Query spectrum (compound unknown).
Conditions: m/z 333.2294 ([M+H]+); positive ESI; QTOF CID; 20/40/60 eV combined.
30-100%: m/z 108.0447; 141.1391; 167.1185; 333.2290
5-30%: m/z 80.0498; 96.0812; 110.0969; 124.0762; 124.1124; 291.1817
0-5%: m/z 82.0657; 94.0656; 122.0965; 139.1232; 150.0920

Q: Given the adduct [M+H]+, what is the neutral mass? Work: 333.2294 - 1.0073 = 332.2221 Da.
Note: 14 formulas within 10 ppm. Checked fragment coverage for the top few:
C15H29FN4O3 -0.7 ppm, 80%
C16H33N2O3P -2.3 ppm, 80%
C18H28N4O2 +2.7 ppm, 100%
C11H25FN10O +7.3 ppm, 100%
Parsimony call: C18H28N4O2 (+2.7 ppm, RDBE 7) beats C11H25FN10O, which covers the fragments equally but needs more heteroatom kinds.
Consistent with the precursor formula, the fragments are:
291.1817 C15H23N4O2+, loss of propene (C3H6)
167.1185 C9H15N2O+, loss of C9H14N2O
141.1391 C8H17N2+, loss of C10H12N2O2
108.0447 C6H6NO+, loss of C12H23N3O
96.0812 C6H10N+, loss of C12H19N3O2
This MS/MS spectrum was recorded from CC(C)Oc1ncccc1CNC(=O)N1CCC2CCN(C)CC21, which has the formula C18H28N4O2.
